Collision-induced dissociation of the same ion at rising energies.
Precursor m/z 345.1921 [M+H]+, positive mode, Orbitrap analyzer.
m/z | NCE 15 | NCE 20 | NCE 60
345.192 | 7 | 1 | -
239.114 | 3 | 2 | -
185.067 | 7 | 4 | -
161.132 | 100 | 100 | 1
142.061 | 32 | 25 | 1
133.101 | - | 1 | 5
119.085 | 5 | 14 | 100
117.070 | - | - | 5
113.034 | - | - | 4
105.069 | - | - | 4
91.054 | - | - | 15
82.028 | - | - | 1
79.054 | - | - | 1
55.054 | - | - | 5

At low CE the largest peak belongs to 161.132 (C12H17+); by high CE, 119.085 (C9H11+) is largest.
FRAGMENTS: 161.132 C12H17+, 142.061 C5H8N3O2+, 119.085 C9H11+, 91.054 C7H7+
FORMULA: C18H24N4O3
SMILES: c1cc(CC)ccc1C(NC(=O)N1CC2(C1)NC(=O)NC2=O)C(C)C
